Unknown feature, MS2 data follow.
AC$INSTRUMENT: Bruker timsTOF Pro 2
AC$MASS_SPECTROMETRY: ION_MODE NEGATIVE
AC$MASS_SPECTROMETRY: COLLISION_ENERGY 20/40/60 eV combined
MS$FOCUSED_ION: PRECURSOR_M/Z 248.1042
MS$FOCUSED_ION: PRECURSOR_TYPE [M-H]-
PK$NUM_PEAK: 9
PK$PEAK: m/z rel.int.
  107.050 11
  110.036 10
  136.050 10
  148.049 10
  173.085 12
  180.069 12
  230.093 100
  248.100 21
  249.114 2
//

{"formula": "C12H15N3O3", "smiles": "O=C(NC1CC2CC(C(=O)O)CC21)c1ccn[nH]1"}
